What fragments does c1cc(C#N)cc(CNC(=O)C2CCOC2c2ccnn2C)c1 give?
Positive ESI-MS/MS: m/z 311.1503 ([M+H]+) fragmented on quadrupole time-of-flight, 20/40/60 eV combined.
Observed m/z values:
m=83.0604 i=6 <C4H7N2+>
m=89.0386 i=12 <C7H5+>
m=95.0613 i=8 <C5H7N2+>
m=116.0498 i=56 <C8H6N+>
m=123.0918 i=8 <C7H11N2+>
m=135.0921 i=10 <C8H11N2+>
m=153.1026 i=32 <C8H13N2O+>
m=311.1508 i=100 <C17H19N4O2+>
CCS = 165.6
